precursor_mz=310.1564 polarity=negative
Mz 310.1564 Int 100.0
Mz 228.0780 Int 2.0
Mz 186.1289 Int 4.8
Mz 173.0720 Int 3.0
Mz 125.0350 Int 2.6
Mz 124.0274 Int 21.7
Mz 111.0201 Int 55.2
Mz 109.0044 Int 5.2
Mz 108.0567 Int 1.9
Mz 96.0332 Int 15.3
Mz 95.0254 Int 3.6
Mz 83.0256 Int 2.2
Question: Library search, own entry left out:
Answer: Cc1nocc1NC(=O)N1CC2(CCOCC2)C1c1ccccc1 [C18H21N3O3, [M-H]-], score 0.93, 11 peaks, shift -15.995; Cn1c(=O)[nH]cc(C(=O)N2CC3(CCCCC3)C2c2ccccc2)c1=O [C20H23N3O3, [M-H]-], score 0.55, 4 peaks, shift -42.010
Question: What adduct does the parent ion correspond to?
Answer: [M-H]-
Question: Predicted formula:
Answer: C18H21N3O2
Question: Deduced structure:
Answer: Cc1nocc1NC(=O)N1CC2(CCCC2)C1c1ccccc1
Question: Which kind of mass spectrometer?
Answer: Bruker timsTOF Pro 2
Question: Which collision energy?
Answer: 20/40/60 eV combined
Question: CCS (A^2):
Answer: 180.9
